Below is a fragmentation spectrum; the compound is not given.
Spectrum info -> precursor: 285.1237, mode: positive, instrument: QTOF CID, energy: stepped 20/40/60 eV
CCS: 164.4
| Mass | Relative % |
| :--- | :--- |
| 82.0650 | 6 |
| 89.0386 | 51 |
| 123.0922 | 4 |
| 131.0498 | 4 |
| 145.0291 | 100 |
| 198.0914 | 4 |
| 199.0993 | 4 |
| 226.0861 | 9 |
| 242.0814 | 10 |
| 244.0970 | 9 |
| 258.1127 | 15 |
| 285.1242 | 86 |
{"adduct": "[M+H-CH3OH]+", "neutral_losses": "CHN (hydrogen cyanide) to 258.1127", "formula": "C17H20N2O4", "smiles": "N(C)C(=O)C1(COC)CCCN1C(=O)c1cc2ccccc2o1"}
